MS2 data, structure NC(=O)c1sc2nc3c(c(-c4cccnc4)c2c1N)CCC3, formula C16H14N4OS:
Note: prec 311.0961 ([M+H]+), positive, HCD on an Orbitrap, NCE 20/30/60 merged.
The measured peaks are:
+++ 30-100%: m/z 294.0710,311.0966
++ 5-30%: m/z 266.0750,265.0671,239.0638,238.0434,207.0916,264.0592
+ 0-5%: m/z 179.0602,268.0915,233.0949,232.0870
